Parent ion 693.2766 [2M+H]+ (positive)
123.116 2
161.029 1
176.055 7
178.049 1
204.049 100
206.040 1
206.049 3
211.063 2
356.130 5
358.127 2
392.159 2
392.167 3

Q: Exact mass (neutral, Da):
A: 346.1351
Q: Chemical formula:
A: C18H22N2O3S
Q: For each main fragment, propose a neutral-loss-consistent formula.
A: 204.049 C11H10NOS+
Q: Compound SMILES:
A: COC(=O)C1CCN(C(=O)c2c(-n3cccc3)sc(C)c2C)CC1
Q: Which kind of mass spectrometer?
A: Bruker timsTOF Pro 2
Q: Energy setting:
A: 60 eV
Q: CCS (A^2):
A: 258.3
